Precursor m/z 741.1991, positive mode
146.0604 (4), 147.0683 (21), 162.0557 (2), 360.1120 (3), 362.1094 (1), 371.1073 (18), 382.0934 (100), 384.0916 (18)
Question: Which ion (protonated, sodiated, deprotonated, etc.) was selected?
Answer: [2M+Na]+
Question: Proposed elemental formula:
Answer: C18H18ClN3O3
Question: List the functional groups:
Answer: amide, methoxy, benzene ring, pyridine, aryl chloride
Question: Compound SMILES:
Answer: COCC(=O)N1CCCc2ccc(NC(=O)c3cc(Cl)ccn3)cc21
Question: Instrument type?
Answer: Bruker timsTOF Pro 2
Question: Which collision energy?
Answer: stepped 20/40/60 eV
Question: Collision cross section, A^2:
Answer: 255.5
